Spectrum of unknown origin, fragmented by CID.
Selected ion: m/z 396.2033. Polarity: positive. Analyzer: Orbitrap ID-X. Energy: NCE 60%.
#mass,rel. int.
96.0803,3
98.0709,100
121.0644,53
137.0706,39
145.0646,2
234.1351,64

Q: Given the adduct [M+H]+, what is the neutral mass? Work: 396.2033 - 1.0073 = 395.1960 Da.
30 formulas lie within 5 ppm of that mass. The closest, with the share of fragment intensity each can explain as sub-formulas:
C21H25N5O3 +0.7 ppm, 100%
C18H26FN5O4 -2.2 ppm, 100%
C16H26ClN9O +2.9 ppm, 100%
C15H26N9O2P +3.3 ppm, 100%
Tied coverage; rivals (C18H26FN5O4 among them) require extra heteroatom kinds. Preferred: C21H25N5O3, +0.7 ppm, RDBE 12.
What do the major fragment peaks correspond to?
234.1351 C11H16N5O+, loss of C10H10O2
137.0706 C7H9N2O+, loss of C14H17N3O2
121.0644 C8H9O+, loss of C13H17N5O2; methoxybenzyl
98.0709 C4H8N3+, loss of C17H18N2O3
Observed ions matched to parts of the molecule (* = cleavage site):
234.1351 *Nc1cc(C)nn1-c1nc(=O)cc(CCC)[nH]1
137.0706 *c1nc(=O)cc(CCC)[nH]1
121.0644 *Cc1ccc(OC)cc1
98.0709 *Nc1cc(C)nn1*
The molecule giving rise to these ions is CCCc1cc(=O)nc(-n2nc(C)cc2NC(=O)CCc2ccc(OC)cc2)[nH]1 (C21H25N5O3).
